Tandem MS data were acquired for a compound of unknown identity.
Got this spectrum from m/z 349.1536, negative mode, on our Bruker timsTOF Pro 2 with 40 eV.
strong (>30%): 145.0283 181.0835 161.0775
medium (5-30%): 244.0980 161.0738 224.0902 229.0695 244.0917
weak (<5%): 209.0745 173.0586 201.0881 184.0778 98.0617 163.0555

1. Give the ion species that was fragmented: [M-H]-
2. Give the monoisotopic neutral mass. 350.1606
3. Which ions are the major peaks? 244.0980 C12H13F3NO-, 224.0902 C12H12F2NO-, 184.0778 C12H10NO-, 173.0586 C9H8F3-, 161.0738 C9H9N2O-, 145.0283 C7H4F3-, 98.0617 C5H8NO-
4. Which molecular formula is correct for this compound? C19H21F3N2O
5. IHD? 9
6. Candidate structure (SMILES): CC(NC(=O)C(C)C(N)c1ccccc1)c1cccc(C(F)(F)F)c1
